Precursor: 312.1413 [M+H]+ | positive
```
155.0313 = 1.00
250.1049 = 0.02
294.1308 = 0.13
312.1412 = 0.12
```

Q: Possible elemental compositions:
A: C11H17N7O4 (-0.6 ppm), C19H21NOS (-1.2 ppm), C16H19F2NO3 (+2.3 ppm), C14H21F4NS (+3.0 ppm), C14H16F3N5 (-5.6 ppm); 29 CHNOPSFCl formulas within 10 ppm
Q: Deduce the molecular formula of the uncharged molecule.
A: C16H19F2NO3
Q: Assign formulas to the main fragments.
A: 294.1308 C16H18F2NO2+, 155.0313 C8H5F2O+
Q: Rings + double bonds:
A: 7
Q: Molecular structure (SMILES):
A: Cc1cc(F)c(C(=O)N2CCCC(CCC(=O)O)C2)cc1F
Q: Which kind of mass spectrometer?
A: Bruker timsTOF Pro 2
Q: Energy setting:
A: 20 eV
Q: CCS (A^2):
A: 167.1
